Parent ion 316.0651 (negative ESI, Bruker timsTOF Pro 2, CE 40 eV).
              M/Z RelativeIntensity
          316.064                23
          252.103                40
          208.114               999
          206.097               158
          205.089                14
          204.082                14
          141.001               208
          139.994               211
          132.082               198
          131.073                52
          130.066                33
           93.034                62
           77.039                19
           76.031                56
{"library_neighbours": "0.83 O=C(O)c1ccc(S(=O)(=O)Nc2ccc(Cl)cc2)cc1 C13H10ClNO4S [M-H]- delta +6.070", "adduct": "[M-H]-", "candidate_formulas": "C16H15NO4S (+0.6 ppm), C10H16N5O3PS (+3.9 ppm), C14H14F3NO2S (+8.3 ppm); 56 CHNOPSFCl formulas within 10 ppm", "formula": "C16H15NO4S", "precursor_ion": "C16H14NO4S-", "fragments": "141.001 C6H5O2S-; 139.994 C6H4O2S-; 132.082 C9H10N-; 130.066 C9H8N-; 93.034 C6H5O-; 76.031 C6H4-", "smiles": "O=C(O)c1ccc(S(=O)(=O)Nc2ccc3c(c2)CCC3)cc1"}
